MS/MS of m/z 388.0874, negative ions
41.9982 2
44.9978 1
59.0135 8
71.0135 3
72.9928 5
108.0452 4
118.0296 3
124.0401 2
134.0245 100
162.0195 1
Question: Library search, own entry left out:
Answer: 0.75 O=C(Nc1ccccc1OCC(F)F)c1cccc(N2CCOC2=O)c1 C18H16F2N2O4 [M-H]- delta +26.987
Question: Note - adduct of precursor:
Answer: [M+HCOO]-
Question: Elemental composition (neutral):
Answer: C14H17NO9
Question: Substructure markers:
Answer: 59.0135 = acetate or sugar cross-ring ion
Question: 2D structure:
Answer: O=C1C(OC2OC(CO)C(O)C(O)C2O)Oc2ccccc2N1O
Question: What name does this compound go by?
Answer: DIBOA beta-D-glucoside
Question: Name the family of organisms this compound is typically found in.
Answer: Acanthaceae
Question: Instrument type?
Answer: Orbitrap ID-X
Question: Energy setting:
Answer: 60% (normalized)
